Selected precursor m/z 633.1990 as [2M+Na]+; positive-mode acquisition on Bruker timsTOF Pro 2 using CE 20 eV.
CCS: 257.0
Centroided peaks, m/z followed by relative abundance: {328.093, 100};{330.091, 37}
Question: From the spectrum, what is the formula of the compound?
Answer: C14H16ClN5O
Question: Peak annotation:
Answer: 328.093 C14H16ClN5NaO+
